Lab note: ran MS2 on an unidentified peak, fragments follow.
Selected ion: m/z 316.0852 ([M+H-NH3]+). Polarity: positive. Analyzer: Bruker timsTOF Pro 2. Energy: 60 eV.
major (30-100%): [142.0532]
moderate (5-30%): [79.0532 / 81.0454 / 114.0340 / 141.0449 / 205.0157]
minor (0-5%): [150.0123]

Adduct [M+H-NH3]+ -> M = 316.0852 + 16.0193 = 332.1045 Da
For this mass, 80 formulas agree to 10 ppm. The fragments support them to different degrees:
C9H17ClN10S -0.7 ppm, 100%
C16H17ClN4O2 +1.4 ppm, 100%
C15H17N4O3P +1.9 ppm, 100%
C14H16N6O2S -3.2 ppm, 100%
C14H13FN6O3 +3.5 ppm, 100%
Candidates C16H17ClN4O2 and C9H17ClN10S share identical fragment coverage; final call C16H17ClN4O2 (+1.4 ppm, RDBE 10).
What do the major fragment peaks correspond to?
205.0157 C10H6ClN2O+, loss of C6H9NO
142.0532 C9H6N2+, loss of C7H9ClNO2
141.0449 C9H5N2+, loss of C7H10ClNO2
81.0454 C4H5N2+, loss of C12H10ClNO2
79.0532 C6H7+, loss of C10H8ClN3O2
Fragment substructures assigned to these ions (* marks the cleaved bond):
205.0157 *C(=O)c1ccn(-c2ccc(Cl)cc2)n1
142.0532 *c1ccc(-n2ccc(*)n2)cc1
141.0449 *c1ccc(-n2ccc(*)n2)cc1
79.0532 *c1ccc(*)cc1
The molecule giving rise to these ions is NC(=O)C1(NC(=O)c2ccn(-c3ccc(Cl)cc3)n2)CCCC1 (C16H17ClN4O2).
